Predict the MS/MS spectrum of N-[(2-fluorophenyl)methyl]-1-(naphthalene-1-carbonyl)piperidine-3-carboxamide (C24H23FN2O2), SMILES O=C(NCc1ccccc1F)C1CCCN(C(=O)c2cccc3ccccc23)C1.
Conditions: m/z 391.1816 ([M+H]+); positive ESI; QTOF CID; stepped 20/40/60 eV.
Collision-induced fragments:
155.0498; 100 | 127.0547; 60 | 391.1821; 31 | 266.1177; 6
